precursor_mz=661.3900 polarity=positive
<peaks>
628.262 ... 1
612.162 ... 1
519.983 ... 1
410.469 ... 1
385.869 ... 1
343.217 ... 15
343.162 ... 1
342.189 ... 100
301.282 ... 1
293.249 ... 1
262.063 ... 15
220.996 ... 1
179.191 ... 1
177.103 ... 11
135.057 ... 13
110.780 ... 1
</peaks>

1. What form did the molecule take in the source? [2M+Na]+
2. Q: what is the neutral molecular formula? C16H25N5O2
3. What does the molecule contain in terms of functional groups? lactam, urea, piperazine, pyrazole
4. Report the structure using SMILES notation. CC(CNC(=O)N1CC(=O)NC2CCCCC21)Cn1cccn1
5. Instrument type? Bruker timsTOF Pro 2
6. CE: 60 eV
7. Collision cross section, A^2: 249.5
